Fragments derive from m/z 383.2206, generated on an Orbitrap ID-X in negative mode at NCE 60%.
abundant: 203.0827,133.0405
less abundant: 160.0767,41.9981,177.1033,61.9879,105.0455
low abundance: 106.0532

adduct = [M-H]-
formula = C20H28N6O2
smiles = CC(C)C(=O)Nc1ccc(NC(=O)N2CCN(Cc3nccn3C)CC2)cc1
